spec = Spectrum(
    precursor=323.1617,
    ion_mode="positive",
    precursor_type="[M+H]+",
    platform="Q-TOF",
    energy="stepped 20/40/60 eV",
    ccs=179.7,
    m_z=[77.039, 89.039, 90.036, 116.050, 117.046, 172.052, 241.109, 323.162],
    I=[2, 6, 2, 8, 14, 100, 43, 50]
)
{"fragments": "241.109 C13H13N4O+; 172.052 C9H6N3O+; 117.046 C7H5N2+; 116.050 C8H6N+", "formula": "C17H18N6O", "rdbe": "12", "groups": "amide; benzene ring; pyrrolidine; pyrazole", "smiles": "Cc1cnn(C2CCN(C(=O)c3cnn(-c4ccccc4)n3)C2)c1"}
